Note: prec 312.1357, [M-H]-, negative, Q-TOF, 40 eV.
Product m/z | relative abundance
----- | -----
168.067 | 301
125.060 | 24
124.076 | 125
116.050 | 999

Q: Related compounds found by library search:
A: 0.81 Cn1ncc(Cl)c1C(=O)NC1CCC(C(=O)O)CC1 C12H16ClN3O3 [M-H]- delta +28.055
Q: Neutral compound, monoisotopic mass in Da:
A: 313.1426
Q: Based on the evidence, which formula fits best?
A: C17H19N3O3
Q: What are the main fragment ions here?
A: 168.067 C8H10NO3-; 124.076 C7H10NO-
Q: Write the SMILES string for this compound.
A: c1cnn(-c2ccccc2)c1C(=O)NC1CCC(C(=O)O)CC1
Q: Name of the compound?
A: 4-(1-phenyl-1H-pyrazole-5-amido)cyclohexane-1-carboxylic acid
